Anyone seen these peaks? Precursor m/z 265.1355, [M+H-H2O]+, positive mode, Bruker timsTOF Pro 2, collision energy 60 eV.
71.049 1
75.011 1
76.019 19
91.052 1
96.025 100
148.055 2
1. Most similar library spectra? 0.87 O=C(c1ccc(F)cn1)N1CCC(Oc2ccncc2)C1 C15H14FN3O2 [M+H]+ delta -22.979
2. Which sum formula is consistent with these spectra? C14H19FN2O3
3. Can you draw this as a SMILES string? COCC1CN(C(=O)c2ccc(F)cn2)CC(C)(C)O1
4. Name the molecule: 4-(5-fluoropyridine-2-carbonyl)-6-(methoxymethyl)-2,2-dimethylmorpholine
